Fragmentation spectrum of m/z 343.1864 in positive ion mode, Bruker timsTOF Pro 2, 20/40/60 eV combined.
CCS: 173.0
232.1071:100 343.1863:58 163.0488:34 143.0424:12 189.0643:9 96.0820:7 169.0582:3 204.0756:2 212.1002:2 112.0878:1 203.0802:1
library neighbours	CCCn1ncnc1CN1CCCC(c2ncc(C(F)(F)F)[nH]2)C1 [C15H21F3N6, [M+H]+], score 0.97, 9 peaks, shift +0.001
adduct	[M+H]+
formula	C15H21F3N6
fragments	232.1071 C10H13F3N3+, 163.0488 C6H6F3N2+, 143.0424 C6H5F2N2+
name	1-{[1-(propan-2-yl)-1H-1,2,4-triazol-5-yl]methyl}-3-[5-(trifluoromethyl)-1H-imidazol-2-yl]piperidine
smiles	CC(C)n1ncnc1CN1CCCC(c2ncc(C(F)(F)F)[nH]2)C1
